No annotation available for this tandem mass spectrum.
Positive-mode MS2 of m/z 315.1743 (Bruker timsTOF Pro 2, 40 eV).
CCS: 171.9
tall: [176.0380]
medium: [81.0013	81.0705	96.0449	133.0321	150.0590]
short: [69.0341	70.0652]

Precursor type [M+H]+; M(neutral) = 315.1743 - 1.0073 = 314.1670 Da.
Even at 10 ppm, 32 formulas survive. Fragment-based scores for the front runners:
C15H24ClFN4 -1.0 ppm, 90%
C13H20F2N6O +1.1 ppm, 100%
C15H26N2O3S +1.9 ppm, 100%
C10H27ClN6OS +4.7 ppm, 88%
C16H19FN6 +4.8 ppm, 100%
NOTE: C15H26N2O3S and C16H19FN6 tie on coverage -> reporting C15H26N2O3S (+1.9 ppm, RDBE 4)
Identify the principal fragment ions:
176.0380 C6H10NO3S+, loss of C9H17N
150.0590 C5H12NO2S+, loss of C10H15NO
133.0321 C5H9O2S+, loss of C10H18N2O
96.0449 C5H6NO+, loss of C10H21NO2S
81.0705 C6H9+, loss of C9H18N2O3S
On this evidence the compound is N-[2-(cyclohept-1-en-1-yl)ethyl]-3-methanesulfonylpyrrolidine-1-carboxamide (C15H26N2O3S), SMILES CS(=O)(=O)C1CCN(C(=O)NCCC2=CCCCCC2)C1.
